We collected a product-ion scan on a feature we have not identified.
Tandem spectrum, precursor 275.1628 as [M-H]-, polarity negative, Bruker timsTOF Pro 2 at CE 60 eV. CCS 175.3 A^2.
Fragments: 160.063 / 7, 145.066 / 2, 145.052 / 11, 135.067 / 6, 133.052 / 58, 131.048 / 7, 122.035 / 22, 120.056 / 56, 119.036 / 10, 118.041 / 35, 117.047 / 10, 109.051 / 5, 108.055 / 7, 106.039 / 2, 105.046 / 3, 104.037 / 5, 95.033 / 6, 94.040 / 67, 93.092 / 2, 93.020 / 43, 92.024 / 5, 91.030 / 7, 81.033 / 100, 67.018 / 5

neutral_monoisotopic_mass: 276.1699
Annotated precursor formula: C13H19N6O-
List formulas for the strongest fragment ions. 133.052 C6H5N4-, 120.056 C6H6N3-, 94.040 C4H4N3-
Which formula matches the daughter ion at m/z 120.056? C6H6N3-
To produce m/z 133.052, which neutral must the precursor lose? C7H14N2O
Chemical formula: C13H20N6O
What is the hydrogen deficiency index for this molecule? 7
Present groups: methoxy; tertiary amine; pyrrolidine; pyrazole
What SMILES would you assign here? CCn1nccc1CN1CC(OC)CC1c1ncn[nH]1
What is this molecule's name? 5-[(2S,4R)-1-[(1-ethyl-1H-pyrazol-5-yl)methyl]-4-methoxypyrrolidin-2-yl]-1H-1,2,4-triazole
